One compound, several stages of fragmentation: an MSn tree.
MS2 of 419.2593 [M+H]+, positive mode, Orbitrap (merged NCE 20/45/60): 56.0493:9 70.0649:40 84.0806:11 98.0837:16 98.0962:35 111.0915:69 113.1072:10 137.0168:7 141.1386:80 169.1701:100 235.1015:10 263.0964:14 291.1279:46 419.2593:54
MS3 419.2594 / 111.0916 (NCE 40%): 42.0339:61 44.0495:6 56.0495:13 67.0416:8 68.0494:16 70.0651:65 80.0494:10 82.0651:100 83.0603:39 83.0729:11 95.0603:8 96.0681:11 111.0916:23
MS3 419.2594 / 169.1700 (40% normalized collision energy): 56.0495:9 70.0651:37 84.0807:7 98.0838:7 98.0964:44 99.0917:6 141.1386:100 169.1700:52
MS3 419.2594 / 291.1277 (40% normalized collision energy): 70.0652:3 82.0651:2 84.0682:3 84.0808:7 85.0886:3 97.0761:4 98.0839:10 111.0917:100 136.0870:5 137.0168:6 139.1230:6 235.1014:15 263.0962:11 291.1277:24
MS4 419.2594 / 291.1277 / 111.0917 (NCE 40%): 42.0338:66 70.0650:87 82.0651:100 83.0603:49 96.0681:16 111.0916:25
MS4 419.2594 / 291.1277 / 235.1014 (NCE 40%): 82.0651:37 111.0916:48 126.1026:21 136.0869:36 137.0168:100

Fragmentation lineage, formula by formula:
C21H35N6OS+, minus C15H24N4OS gives C6H11N2+
C21H35N6OS+, minus C11H14N4OS gives C10H21N2+
C21H35N6OS+, minus C7H16N2 gives C14H19N4OS+, minus C8H8N2OS gives C6H11N2+
C21H35N6OS+, minus C7H16N2 gives C14H19N4OS+, minus C3H4O gives C11H15N4S+
What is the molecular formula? C21H34N6OS. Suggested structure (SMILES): CC(C)N1CCN(CCCN2CCN(Cc3nc(-c4cccs4)no3)CC2)CC1.
